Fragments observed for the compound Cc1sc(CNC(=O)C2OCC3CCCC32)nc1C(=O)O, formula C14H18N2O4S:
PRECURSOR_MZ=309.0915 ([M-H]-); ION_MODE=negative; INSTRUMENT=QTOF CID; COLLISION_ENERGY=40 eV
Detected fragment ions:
strong: 127.0339 [C5H7N2S-]
medium: 71.9916	154.0877 [C8H12NO2-]	192.1040	210.0586	250.0783 [C12H14N2O2S-]	265.1016 [C13H17N2O2S-]
weak: 97.9953	111.0010 [C4H3N2S-]	112.0101 [C4H4N2S-]	192.1081	212.0770
Ion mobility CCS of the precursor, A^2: 170.5
